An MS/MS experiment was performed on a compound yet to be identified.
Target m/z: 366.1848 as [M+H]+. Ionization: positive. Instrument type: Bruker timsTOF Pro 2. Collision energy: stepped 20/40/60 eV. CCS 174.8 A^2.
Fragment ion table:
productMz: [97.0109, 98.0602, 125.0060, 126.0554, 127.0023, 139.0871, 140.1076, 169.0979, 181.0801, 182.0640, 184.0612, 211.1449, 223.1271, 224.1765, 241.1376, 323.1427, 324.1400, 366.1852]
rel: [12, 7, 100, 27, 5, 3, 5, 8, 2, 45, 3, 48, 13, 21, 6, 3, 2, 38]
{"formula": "C18H27N3O3S", "smiles": "Cc1cscc1C(=O)N(C)CCN(C(=O)C1CC(=O)N(C)C1)C(C)C"}
